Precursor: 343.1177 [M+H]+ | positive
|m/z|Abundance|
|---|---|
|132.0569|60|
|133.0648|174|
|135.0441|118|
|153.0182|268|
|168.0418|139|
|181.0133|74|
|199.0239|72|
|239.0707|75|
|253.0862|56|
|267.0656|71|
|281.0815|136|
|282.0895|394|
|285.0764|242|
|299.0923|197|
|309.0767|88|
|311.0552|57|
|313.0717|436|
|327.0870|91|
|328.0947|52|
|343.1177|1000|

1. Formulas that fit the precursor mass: C19H18O6 (+0.2 ppm), C10H20F2N6OS2 (-1.1 ppm), C14H18F4O5 (+4.1 ppm), C14H27ClO3S2 (+4.1 ppm), C13H27O4PS2 (+4.6 ppm); 42 CHNOPSFCl formulas within 5 ppm
2. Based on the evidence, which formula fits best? C19H18O6
3. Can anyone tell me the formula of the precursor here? C19H19O6+
4. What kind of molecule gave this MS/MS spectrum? Flavonoids / O-methylated flavonoids
5. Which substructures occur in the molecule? methoxy, benzene ring
6. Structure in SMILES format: COc1ccc(-c2cc(=O)c3c(OC)c(OC)c(OC)cc3o2)cc1
7. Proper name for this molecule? Scutellarein tetramethyl ether
8. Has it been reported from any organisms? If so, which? Orthosiphon grandiflorus, Orthosiphon aristatus and 6 more
9. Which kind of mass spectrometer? Orbitrap ID-X
10. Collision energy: NCE 20/45/60 merged
